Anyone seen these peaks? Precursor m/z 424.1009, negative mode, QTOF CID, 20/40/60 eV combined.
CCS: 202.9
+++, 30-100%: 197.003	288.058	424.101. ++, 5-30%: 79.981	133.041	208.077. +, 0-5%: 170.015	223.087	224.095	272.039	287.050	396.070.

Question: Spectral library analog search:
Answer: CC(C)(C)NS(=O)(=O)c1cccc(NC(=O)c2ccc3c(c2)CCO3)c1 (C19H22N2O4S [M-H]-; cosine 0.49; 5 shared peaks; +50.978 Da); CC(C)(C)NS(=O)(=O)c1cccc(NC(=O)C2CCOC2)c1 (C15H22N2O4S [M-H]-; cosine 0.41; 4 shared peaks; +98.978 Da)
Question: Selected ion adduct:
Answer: [M-H]-
Question: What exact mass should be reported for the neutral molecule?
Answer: 425.1079
Question: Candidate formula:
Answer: C18H23N3O5S2
Question: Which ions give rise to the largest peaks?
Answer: 208.077 C14H10NO-, 197.003 C7H5N2O3S-, 79.981 H2NO2S-
Question: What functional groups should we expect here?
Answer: amide; sulfonamide; benzene ring
Question: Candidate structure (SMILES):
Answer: Cc1ccc(C(=O)Nc2cccc(S(N)(=O)=O)c2)cc1S(=O)(=O)N(CC)CC
Question: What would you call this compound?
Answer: 3-(diethylsulfamoyl)-4-methyl-N-(3-sulfamoylphenyl)benzamide
